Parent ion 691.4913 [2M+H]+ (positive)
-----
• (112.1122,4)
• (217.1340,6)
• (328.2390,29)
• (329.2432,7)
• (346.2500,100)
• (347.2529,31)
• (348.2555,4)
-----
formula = C20H31N3O2
fragments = 346.2500 C20H32N3O2+, 328.2390 C20H30N3O+, 217.1340 C13H17N2O+, 112.1122 C7H14N+
groups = amide; alcohol; tertiary amine; benzene ring; piperazine
smiles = CN1CCN(Cc2ccc(C(=O)N(CC(C)(C)O)C3CC3)cc2)CC1
name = N-cyclopropyl-N-(2-hydroxy-2-methylpropyl)-4-[(4-methylpiperazin-1-yl)methyl]benzamide
instrument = Bruker timsTOF Pro 2
collision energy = 40 eV
ccs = 262.8
